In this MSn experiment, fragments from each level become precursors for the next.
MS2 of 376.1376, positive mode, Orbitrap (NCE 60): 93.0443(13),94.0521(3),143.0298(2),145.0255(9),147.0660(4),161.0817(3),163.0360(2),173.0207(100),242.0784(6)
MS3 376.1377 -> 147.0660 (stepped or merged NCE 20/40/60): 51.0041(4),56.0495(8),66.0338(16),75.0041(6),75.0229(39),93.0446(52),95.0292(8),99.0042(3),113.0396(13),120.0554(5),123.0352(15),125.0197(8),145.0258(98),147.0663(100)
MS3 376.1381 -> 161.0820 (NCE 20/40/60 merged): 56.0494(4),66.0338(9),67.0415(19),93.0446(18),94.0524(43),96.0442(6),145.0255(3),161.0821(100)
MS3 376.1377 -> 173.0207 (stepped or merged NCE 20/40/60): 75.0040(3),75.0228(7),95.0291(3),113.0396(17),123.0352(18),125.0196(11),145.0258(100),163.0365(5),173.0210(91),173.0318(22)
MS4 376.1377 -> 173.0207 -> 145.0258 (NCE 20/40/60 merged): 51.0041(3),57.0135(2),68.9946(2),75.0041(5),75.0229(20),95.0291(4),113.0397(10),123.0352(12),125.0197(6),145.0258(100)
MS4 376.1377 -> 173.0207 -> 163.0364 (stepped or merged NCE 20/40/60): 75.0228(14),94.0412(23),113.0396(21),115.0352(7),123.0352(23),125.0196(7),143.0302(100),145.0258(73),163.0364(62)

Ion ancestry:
C18H17F3N5O+ -(C11H10F3NO)-> C7H7N4+
C18H17F3N5O+ -(C10H8F3NO)-> C8H9N4+
C18H17F3N5O+ -(C10H13N5)-> C8H4F3O+ -(CO)-> C7H4F3+
{"adduct": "[M+H]+", "formula": "C18H16F3N5O", "smiles": "O=C(c1ccc(C(F)(F)F)cc1)N1CCN(c2nnc3ccccn23)CC1", "name": "1-{[1,2,4]TRIAZOLO[4,3-A]PYRIDIN-3-YL}-4-[4-(TRIFLUOROMETHYL)BENZOYL]PIPERAZINE"}
